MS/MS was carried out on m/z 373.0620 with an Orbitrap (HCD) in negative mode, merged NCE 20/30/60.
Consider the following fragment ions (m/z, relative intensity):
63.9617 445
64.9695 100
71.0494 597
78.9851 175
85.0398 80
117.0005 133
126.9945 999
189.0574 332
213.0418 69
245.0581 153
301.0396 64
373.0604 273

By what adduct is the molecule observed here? [M-H]-
What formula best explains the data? C15H19ClN2O5S
Propose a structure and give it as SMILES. CC(Oc1ccc(Cl)cc1)C(=O)NNC(=O)CC1CCS(=O)(=O)C1
